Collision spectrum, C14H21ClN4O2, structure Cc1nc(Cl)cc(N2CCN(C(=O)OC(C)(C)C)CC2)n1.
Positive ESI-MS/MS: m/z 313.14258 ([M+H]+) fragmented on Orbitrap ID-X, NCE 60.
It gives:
129.02122[0.043];136.08679[0.155];170.04785[0.140];213.09016[1.000]
